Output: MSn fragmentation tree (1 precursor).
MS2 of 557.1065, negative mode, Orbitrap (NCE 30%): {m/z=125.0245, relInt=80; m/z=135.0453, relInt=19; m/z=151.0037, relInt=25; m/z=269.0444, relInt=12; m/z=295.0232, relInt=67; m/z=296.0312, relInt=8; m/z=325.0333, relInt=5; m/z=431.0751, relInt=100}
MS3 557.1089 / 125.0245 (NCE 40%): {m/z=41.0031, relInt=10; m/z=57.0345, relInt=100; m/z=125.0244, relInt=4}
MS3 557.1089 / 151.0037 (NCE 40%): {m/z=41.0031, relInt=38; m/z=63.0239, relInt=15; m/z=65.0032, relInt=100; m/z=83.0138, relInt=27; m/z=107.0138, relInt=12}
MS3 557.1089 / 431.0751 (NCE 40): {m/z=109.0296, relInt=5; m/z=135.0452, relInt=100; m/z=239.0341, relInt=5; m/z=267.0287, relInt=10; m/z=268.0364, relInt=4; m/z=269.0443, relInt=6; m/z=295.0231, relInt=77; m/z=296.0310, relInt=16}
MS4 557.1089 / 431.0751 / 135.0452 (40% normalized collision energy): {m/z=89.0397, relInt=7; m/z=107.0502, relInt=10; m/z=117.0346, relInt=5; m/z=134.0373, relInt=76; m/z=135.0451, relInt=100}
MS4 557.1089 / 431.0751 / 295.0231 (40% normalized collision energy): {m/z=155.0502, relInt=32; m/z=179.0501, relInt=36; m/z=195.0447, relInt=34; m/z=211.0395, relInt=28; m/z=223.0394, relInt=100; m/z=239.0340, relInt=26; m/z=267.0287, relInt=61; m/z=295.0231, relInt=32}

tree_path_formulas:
C30H21O11-, minus C24H16O8 gives C6H5O3-
C30H21O11-, minus C23H18O7 gives C7H3O4-
C30H21O11-, minus C6H6O3 gives C24H15O8-, minus C16H8O6 gives C8H7O2-
C30H21O11-, minus C6H6O3 gives C24H15O8-, minus C8H8O2 gives C16H7O6-
ADDUCT: [M-H]-
FORMULA: C30H22O11
SMILES: Oc1ccc(C2CC(=O)c3c(O)cc(O)c(C4C(=O)c5c(O)cc(O)cc5OC4c4ccc(O)c(O)c4)c3O2)cc1
